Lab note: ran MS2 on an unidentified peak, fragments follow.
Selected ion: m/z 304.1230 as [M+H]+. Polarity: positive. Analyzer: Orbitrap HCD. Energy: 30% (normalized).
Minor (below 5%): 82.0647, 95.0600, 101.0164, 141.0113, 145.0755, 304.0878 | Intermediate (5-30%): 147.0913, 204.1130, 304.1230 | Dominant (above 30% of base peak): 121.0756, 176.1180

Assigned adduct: [M+H]+. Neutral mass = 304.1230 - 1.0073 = 303.1157 Da.
19 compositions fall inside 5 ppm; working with C14H17N5OS (+1.1 ppm; RDBE 9).
Here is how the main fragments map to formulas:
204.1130 C11H14N3O+, loss of C3H4N2S
176.1180 C10H14N3+, loss of C4H4N2OS
147.0913 C9H11N2+, loss of C5H7N3OS
121.0756 C7H9N2+, loss of C7H9N3OS
82.0647 C5H8N+, loss of C9H10N4OS
It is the C14H17N5OS compound drawn as C1CN(c2ccccn2)CCN1CC(=O)Nc1nccs1.
